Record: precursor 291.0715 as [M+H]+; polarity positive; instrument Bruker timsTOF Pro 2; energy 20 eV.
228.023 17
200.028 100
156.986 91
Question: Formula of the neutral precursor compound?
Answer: C12H13ClF2N2O2
Question: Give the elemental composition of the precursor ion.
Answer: C12H14ClF2N2O2+
Question: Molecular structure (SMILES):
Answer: CC(NC(=O)c1ccc(F)c(Cl)c1)C(=O)NCCF
